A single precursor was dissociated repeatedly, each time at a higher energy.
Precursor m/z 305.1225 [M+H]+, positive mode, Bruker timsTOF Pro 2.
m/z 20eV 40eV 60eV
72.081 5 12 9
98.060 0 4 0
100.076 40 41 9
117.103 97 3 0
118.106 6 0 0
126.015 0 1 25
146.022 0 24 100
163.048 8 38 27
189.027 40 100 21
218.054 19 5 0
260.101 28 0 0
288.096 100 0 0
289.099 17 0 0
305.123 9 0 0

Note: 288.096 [C12H13F3N3O2+] is the top peak at low CE, replaced by 146.022 [C6H3F3N+] once the energy is high.
- Interpreted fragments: 288.096 C12H13F3N3O2+, 260.101 C11H13F3N3O+, 218.054 C8H7F3N3O+, 189.027 C7H4F3N2O+, 163.048 C6H6F3N2+, 146.022 C6H3F3N+, 126.015 C6H2F2N+, 117.103 C5H13N2O+
- Top-ranked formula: C12H15F3N4O2
- Inferred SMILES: CC(C)(CNC(=O)Nc1cc(C(F)(F)F)ccn1)C(N)=O
